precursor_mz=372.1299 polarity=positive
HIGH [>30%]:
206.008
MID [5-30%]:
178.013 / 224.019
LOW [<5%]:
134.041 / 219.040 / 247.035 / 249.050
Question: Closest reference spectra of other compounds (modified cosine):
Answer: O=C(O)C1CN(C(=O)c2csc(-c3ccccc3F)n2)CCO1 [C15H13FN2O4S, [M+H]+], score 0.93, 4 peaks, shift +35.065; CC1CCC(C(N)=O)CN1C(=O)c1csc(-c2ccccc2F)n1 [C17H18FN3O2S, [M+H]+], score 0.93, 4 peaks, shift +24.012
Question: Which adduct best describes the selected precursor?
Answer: [M+H]+
Question: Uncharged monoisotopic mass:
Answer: 371.1216
Question: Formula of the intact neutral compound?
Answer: C18H18FN5OS
Question: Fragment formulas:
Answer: 206.008 C10H5FNOS+, 178.013 C9H5FNS+
Question: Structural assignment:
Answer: O=C(c1csc(-c2ccccc2F)n1)N1CCCC(Cn2ccnn2)C1
Question: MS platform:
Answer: Bruker timsTOF Pro 2
Question: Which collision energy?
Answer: 40 eV
Question: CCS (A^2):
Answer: 179.9
